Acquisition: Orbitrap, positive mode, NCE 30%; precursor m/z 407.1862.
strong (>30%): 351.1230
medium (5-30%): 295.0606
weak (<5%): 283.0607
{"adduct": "[M+H]+", "formula": "C25H26O5", "precursor_ion": "C25H27O5+", "fragments": "351.1230 C21H19O5+, 295.0606 C17H11O5+", "rdbe": "13", "class": "Phenylpropanoids and polyketides > Isoflavonoids > Isoflav-2-enes", "np_class": "Shikimates and Phenylpropanoids > Isoflavonoids", "name": "isolupalbigenin", "smiles": "CC(C)=CCc1cc(-c2coc3c(CC=C(C)C)c(O)cc(O)c3c2=O)ccc1O", "reported_from": "Lupinus luteus, Ulex parviflorus and 3 more"}
